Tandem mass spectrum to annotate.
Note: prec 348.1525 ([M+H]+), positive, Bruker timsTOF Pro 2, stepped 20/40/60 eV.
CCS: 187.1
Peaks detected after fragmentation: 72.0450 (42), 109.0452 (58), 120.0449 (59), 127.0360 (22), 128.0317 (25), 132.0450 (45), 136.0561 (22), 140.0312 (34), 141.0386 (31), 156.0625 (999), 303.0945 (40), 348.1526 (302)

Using [M+H]+, the arithmetic 348.1525 - 1.0073 gives 347.1452 Da for M.
formula_candidates=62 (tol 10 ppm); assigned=C18H19F2N3O2; error=+2.0 ppm; rdbe=10
Breaking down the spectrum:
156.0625 C8H8F2N+, loss of C10H12N2O2
132.0450 C8H6NO+, loss of C10H14F2N2O
120.0449 C7H6NO+, loss of C11H14F2N2O
109.0452 C7H6F+, loss of C11H14FN3O2; fluorobenzyl
72.0450 C3H6NO+, loss of C15H14F2N2O
For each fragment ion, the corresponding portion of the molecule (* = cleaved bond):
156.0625 *CN(C)c1c(F)cccc1F
72.0450 *C(=O)N(C)C
What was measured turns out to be CN(C)C(=O)c1ccc(NC(=O)CN(C)c2c(F)cccc2F)cc1, i.e. C18H19F2N3O2.
